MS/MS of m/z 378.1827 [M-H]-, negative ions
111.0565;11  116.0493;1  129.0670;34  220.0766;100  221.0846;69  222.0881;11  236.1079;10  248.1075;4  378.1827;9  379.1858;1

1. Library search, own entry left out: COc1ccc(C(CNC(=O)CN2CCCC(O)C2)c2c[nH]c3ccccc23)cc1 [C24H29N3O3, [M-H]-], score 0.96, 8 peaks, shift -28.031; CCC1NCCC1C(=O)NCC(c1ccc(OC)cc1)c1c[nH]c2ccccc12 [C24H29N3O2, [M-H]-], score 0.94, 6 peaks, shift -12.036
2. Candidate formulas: C14H27ClFN7O2 (+0.3 ppm), C22H25N3O3 (+1.0 ppm), C16H31Cl2N5O (-1.6 ppm), C21H30ClNO3 (-3.8 ppm), C10H22F5N9O (+8.5 ppm); 58 CHNOPSFCl formulas within 10 ppm
3. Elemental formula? C22H25N3O3
4. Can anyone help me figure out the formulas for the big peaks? 248.1075 C17H14NO-; 236.1079 C16H14NO-; 221.0846 C15H11NO-; 220.0766 C15H10NO-; 129.0670 C5H9N2O2-; 111.0565 C5H7N2O-
5. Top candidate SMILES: COc1ccc(C(CNC(=O)C2CC(O)CN2)c2c[nH]c3ccccc23)cc1
6. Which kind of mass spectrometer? Bruker timsTOF Pro 2
7. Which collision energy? 40 eV
8. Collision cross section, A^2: 192.5
